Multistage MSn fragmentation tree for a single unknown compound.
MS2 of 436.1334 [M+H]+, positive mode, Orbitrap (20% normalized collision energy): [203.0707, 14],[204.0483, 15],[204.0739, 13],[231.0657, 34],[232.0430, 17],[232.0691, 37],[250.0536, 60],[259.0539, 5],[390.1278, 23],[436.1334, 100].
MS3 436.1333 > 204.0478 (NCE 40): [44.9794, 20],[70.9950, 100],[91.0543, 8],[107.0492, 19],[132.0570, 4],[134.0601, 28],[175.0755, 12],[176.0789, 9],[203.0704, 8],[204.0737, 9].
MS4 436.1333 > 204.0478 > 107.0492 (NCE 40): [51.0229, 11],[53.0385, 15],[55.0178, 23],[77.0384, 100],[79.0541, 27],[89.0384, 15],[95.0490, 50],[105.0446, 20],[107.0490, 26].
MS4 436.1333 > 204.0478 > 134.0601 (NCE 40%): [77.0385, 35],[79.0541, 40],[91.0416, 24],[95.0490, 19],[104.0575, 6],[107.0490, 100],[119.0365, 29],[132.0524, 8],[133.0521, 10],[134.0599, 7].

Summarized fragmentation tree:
C23H22N3O4S+ -(C12H12N2O3)-> C11H10NOS+ -(C4H3NS)-> C7H7O+
1. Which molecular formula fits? C23H21N3O4S
2. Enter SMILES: COc1ccccc1-c1nc(CC(=O)NC(Cc2c[nH]c3ccccc23)C(=O)O)cs1
